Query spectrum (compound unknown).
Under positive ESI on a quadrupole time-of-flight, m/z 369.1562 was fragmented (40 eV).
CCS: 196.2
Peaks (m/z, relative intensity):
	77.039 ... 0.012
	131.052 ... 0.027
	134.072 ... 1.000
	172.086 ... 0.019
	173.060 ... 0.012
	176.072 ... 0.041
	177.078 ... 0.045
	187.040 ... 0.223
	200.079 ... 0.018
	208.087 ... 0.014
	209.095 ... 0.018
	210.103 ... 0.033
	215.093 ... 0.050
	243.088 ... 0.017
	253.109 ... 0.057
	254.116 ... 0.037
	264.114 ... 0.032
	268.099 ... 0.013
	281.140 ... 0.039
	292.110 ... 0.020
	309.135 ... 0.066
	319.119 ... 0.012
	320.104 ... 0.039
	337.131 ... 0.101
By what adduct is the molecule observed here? [M+H]+
What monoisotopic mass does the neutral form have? 368.1485
What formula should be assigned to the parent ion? C19H21N4O4+
What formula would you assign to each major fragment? 337.131 C18H17N4O3+, 309.135 C17H17N4O2+, 253.109 C14H13N4O+, 187.040 C11H7O3+, 134.072 C7H8N3+
How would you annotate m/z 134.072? C7H8N3+
Detected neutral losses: CH4O (methanol) to 337.131
Determine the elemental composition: C19H20N4O4
Rings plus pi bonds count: 12
Functional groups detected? amide; methoxy; benzene ring; furan
In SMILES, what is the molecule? C1CC(NC(=O)c2ccc(Oc3ccccc3)o2)Cn2nc(COC)nc21
